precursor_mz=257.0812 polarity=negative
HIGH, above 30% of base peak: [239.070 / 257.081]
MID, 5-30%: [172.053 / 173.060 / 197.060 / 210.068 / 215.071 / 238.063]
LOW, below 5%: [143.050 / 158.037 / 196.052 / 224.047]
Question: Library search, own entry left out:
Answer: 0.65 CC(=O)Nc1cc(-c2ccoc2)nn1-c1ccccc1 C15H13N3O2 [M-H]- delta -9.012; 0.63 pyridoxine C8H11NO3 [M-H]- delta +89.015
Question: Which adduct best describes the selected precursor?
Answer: [M-H]-
Question: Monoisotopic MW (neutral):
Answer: 258.0892
Question: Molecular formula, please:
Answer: C15H14O4
Question: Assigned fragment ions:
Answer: 239.070 C15H11O3-, 215.071 C13H11O3-, 197.060 C13H9O2-, 173.060 C11H9O2-, 172.053 C11H8O2-
Question: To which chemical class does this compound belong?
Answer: Naphthalenes / Naphthols and derivatives
Question: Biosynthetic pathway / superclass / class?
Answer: Polyketides > Naphthalenes
Question: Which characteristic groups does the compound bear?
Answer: ketone, phenol, alcohol, benzene ring
Question: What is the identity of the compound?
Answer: Beijinchrome D
Question: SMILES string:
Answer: CC(=O)c1c(O)cc2cccc3c2c1CC(C)(O)O3
Question: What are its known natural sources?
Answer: Nocardia beijingensis
Question: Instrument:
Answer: Orbitrap ID-X
Question: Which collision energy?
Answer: stepped or merged NCE 20/30/60
